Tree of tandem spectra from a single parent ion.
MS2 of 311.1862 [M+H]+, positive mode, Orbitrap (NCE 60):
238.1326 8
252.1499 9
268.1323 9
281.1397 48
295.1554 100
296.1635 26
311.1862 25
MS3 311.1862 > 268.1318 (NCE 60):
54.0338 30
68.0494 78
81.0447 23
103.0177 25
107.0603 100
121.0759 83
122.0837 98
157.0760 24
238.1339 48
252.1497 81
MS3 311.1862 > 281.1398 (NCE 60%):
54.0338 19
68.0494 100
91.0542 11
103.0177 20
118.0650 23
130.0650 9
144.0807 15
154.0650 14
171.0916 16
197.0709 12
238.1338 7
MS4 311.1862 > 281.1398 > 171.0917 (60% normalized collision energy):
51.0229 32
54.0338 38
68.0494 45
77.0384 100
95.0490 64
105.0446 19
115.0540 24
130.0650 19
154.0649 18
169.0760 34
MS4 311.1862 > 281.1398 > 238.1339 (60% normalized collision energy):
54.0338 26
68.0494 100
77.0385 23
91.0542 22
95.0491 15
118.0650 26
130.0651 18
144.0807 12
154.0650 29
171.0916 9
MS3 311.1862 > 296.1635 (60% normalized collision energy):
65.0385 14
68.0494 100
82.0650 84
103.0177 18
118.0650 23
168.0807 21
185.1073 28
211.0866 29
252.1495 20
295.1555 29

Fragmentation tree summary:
C18H23N4O+ -(C3H7)-> C15H16N4O+
C18H23N4O+ -(C2H6)-> C16H17N4O+ -(C5H6N2O)-> C11H11N2+
C18H23N4O+ -(C2H6)-> C16H17N4O+ -(CHNO)-> C15H16N3+
C18H23N4O+ -(CH3)-> C17H20N4O+
Write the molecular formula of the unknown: C18H22N4O. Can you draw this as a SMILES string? CC(C)(C)c1cc(Nc2ccc(C(N)=O)cc2)nc(C2CC2)n1.
